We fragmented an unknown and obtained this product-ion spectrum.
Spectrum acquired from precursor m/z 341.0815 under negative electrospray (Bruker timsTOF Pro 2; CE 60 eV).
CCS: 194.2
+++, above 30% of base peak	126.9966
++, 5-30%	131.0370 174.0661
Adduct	[M-H]-
Neutral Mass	342.0884
Formula	C17H15ClN4O2
Smiles	c1ccc(NC(=O)COc2ccccc2Cl)cc1-c1nncn1C
Name	2-(2-chlorophenoxy)-N-[3-(4-methyl-4H-1,2,4-triazol-3-yl)phenyl]acetamide
